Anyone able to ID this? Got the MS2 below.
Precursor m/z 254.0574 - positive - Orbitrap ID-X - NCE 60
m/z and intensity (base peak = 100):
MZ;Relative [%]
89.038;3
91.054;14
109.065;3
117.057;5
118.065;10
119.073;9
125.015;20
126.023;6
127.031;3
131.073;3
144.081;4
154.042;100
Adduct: [M+H]+
Formula: C12H12ClNO3
Smiles: Cc1ccc(Cl)cc1N1CC(C(=O)O)CC1=O
